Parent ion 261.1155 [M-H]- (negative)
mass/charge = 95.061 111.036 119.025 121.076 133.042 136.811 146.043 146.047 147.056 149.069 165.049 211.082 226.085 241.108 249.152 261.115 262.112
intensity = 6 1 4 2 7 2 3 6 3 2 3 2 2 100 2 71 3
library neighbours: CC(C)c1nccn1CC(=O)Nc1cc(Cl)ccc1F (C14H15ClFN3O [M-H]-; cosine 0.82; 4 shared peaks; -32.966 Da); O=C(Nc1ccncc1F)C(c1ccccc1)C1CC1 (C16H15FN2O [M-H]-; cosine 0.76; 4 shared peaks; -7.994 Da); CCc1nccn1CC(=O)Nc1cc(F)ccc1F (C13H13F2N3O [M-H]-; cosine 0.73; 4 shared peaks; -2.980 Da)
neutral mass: 262.1230
candidate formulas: C13H15FN4O (-0.8 ppm), C5H17ClF2N8 (-1.9 ppm), C10H16F2N4O2 (-5.2 ppm); 16 CHNOPSFCl formulas within 10 ppm
formula: C13H15FN4O
fragments: 241.108 C13H13N4O-, 146.047 C8H6N2O-, 119.025 C6H3N2O-, 95.061 C5H7N2-
smiles: Cc1cc(C)n(C(C)C(=O)Nc2ccncc2F)n1
instrument: Bruker timsTOF Pro 2
collision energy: 20 eV
ccs: 161.9
